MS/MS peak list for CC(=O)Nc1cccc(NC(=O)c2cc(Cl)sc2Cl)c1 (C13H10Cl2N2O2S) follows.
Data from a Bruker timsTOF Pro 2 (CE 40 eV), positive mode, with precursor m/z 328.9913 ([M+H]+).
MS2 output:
Mz: [92.0497, 93.0334, 106.9454, 107.0605, 110.0603, 134.0602, 135.0558, 150.9178, 178.9126, 205.9829, 216.0356, 233.9782, 234.9856, 251.0059, 268.9717, 310.9813]
relInt: [20, 4, 5, 4, 23, 7, 11, 6, 100, 3, 15, 3, 6, 4, 3, 4]
